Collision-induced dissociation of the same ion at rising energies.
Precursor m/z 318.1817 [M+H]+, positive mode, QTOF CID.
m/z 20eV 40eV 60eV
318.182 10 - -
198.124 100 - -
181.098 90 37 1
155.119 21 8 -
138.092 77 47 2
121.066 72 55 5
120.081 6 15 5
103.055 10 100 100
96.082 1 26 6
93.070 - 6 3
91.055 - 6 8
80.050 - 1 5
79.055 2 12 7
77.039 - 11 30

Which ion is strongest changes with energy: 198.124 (C9H16N3O2+) at the low end, 103.055 (C8H7+) at the high end.
1. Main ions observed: 198.124 C9H16N3O2+, 181.098 C9H13N2O2+, 155.119 C8H15N2O+, 138.092 C8H12NO+, 121.066 C8H9O+, 120.081 C8H10N+, 103.055 C8H7+, 96.082 C6H10N+
2. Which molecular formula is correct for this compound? C17H23N3O3
3. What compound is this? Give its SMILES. Cc1noc(C)c1C(C)CNC(=O)NC(CO)c1ccccc1
4. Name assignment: 3-[2-(3,5-dimethyl-1,2-oxazol-4-yl)propyl]-1-(2-hydroxy-1-phenylethyl)urea
